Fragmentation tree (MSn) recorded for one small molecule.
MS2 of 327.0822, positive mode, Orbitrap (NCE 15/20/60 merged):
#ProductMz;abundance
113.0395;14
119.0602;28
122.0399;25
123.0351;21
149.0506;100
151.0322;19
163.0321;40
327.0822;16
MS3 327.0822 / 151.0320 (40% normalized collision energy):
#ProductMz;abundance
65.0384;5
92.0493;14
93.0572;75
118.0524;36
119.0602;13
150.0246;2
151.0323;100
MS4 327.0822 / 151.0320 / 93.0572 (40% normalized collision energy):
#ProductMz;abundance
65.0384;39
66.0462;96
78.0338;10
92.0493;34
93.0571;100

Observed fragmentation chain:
C15H12FN6S+, minus C8H5FN4 gives C7H7N2S+
Question: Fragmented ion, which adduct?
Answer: [M+H]+
Question: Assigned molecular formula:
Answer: C15H11FN6S
Question: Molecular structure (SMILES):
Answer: Fc1ccc(-n2nnnc2CSc2nc3ccccc3[nH]2)cc1
